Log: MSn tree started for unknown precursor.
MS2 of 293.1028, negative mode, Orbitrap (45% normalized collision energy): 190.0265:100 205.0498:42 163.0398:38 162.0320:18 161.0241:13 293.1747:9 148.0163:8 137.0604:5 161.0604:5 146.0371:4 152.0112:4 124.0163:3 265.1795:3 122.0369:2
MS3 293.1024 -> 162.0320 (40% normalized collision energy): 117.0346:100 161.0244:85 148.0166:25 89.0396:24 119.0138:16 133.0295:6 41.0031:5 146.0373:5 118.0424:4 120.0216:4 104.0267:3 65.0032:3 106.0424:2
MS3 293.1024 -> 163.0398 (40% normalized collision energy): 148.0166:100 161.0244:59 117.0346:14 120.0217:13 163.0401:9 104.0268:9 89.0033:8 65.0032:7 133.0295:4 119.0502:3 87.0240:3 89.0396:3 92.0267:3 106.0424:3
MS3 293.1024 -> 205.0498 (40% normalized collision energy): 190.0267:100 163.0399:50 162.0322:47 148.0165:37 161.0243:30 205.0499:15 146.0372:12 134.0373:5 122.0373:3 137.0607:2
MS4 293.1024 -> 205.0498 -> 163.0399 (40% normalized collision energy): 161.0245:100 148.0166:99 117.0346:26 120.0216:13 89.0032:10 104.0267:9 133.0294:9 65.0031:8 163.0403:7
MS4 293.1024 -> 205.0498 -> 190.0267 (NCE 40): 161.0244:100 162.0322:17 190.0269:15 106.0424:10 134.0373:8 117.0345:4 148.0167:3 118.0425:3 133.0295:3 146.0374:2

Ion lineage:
C15H17O6- -(C6H11O3)-> C9H6O3-
C15H17O6- -(C6H10O3)-> C9H7O3-
C15H17O6- -(C4H8O2)-> C11H9O4- -(C2H2O)-> C9H7O3-
C15H17O6- -(C4H8O2)-> C11H9O4- -(CH3)-> C10H6O4-
How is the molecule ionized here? [M-H]-
Empirical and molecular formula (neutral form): C15H18O6
Candidate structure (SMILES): COc1cc(O)c2c(=O)oc(CC(O)CC(C)O)cc2c1
Can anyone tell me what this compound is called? 3-(2,4-dihydroxypentyl)-8-hydroxy-6-methoxyisochromen-1-one
